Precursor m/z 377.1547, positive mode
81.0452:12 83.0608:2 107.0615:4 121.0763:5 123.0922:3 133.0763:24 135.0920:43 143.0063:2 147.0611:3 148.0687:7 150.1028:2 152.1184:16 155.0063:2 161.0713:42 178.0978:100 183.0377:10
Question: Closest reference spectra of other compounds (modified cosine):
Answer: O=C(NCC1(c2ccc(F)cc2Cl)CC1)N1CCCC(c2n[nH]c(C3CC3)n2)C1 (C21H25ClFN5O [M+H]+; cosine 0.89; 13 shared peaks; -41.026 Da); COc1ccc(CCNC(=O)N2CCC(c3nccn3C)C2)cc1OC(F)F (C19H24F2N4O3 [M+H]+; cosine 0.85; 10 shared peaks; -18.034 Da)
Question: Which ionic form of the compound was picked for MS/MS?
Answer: [M+H]+
Question: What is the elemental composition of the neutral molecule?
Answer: C19H22ClFN4O
Question: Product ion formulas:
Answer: 178.0978 C9H12N3O+; 161.0713 C9H9N2O+; 152.1184 C8H14N3+; 135.0920 C8H11N2+; 133.0763 C8H9N2+
Question: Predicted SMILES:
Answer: O=C(NCC1(c2ccc(F)cc2Cl)CC1)N1CCCC(c2ccn[nH]2)C1
Question: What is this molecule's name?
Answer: N-{[1-(2-chloro-4-fluorophenyl)cyclopropyl]methyl}-3-(1H-pyrazol-5-yl)piperidine-1-carboxamide
Question: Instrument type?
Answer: Bruker timsTOF Pro 2
Question: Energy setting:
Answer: 40 eV
Question: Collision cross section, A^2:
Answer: 178.3
